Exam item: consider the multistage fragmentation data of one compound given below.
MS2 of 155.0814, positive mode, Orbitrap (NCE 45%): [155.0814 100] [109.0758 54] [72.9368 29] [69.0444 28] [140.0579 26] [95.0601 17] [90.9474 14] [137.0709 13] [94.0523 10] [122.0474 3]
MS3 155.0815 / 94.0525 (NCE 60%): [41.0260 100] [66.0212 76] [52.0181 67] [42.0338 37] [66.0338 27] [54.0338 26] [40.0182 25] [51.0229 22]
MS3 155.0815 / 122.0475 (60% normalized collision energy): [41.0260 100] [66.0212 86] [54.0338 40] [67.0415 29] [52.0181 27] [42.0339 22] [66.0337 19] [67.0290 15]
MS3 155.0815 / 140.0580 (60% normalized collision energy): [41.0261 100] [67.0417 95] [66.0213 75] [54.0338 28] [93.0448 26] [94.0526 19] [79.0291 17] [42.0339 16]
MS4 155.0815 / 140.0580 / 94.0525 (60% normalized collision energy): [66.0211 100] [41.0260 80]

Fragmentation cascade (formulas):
C7H11N2O2+, minus C2H5O2 gives C5H6N2+
C7H11N2O2+, minus CH5O gives C6H6N2O+
C7H11N2O2+, minus CH3 gives C6H8N2O2+, minus CH2O2 gives C5H6N2+
Question: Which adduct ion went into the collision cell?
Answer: [M+H]+
Question: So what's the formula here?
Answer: C7H10N2O2
Question: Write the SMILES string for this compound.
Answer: CC(C)c1cc(C(=O)O)n[nH]1
